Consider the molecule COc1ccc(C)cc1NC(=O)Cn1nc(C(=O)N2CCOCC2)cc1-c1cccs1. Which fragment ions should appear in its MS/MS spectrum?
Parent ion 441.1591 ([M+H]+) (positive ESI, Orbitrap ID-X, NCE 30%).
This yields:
98.059 | 2
104.052 | 2
191.027 | 7
304.075 | 16
322.085 | 100
423.149 | 4
441.159 | 3
